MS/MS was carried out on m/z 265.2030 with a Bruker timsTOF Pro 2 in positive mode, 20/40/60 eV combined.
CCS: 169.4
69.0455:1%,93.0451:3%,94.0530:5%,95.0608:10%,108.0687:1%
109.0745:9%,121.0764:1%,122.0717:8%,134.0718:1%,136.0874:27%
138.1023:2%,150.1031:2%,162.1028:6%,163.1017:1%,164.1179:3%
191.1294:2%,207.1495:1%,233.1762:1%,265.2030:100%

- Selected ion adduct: [M+H]+
- what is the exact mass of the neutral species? 264.1950
- Which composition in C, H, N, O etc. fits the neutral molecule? C14H24N4O
- Common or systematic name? 4-[4-(2-methoxybutyl)piperazin-1-yl]-2-methylpyrimidine
- SMILES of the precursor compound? CCC(CN1CCN(c2ccnc(C)n2)CC1)OC
